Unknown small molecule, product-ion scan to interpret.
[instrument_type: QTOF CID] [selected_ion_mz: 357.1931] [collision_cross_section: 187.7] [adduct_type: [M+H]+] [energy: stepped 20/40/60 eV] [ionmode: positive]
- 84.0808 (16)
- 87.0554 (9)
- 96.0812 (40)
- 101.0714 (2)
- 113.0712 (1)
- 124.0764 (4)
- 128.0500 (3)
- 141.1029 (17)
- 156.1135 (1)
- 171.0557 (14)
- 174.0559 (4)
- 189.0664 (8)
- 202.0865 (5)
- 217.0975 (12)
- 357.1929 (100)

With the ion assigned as [M+H]+, the free molecule has mass 357.1931 - 1.0073 = 356.1858.
Q: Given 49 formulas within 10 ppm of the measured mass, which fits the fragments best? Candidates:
C12H24N10OS +0.8 ppm, 90%
C19H24N4O3 +2.8 ppm, 100%
C13H25N8O2P +5.7 ppm, 90%
C12H21FN10O2 +7.1 ppm, 90%
C14H22F2N8O -7.4 ppm, 92%
The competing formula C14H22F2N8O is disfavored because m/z 174.0559, explained by C19H24N4O3 as C10H8NO2+, is not a subformula ion of it.
Taking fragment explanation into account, C19H24N4O3 ranks highest (+2.8 ppm; RDBE 10).
Major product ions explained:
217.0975 C12H13N2O2+, loss of C7H12N2O
202.0865 C12H12NO2+, loss of C7H13N3O
189.0664 C10H9N2O2+, loss of C9H16N2O
171.0557 C10H7N2O+, loss of C9H18N2O2
141.1029 C7H13N2O+, loss of C12H12N2O2
124.0764 C7H10NO+, loss of C12H15N3O2
96.0812 C6H10N+, loss of C13H15N3O3
87.0554 C3H7N2O+, loss of C16H18N2O2
84.0808 C5H10N+, loss of C14H15N3O3; tetrahydropyridinium (piperidine type)
Substructures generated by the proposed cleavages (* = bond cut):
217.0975 *Nc1c(C(=O)OCC)cnc2ccccc12
202.0865 *c1c(C(=O)OCC)cnc2ccccc12
189.0664 *Nc1c(C(=O)O*)cnc2ccccc12
171.0557 *Nc1c(C(*)=O)cnc2ccccc12
Output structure CCOC(=O)c1cnc2ccccc2c1NC1CCN(CC(N)=O)CC1, formula C19H24N4O3.
